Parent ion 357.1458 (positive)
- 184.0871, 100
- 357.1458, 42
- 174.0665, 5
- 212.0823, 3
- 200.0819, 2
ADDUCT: [M+H]+
CANDIDATE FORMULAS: C20H16N6O (-0.1 ppm), C12H26ClN4O4P (+1.4 ppm), C10H25N6O4PS (-2.9 ppm), C10H22FN6O5P (+3.3 ppm), C15H26ClFO6 (-4.7 ppm); 39 CHNOPSFCl formulas within 5 ppm
FORMULA: C20H16N6O
SMILES: O=c1ccc(-c2ccncc2)nn1C1CN(c2cnc3ccccc3n2)C1
INSTRUMENT: Orbitrap ID-X
COLLISION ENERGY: 20% (normalized)
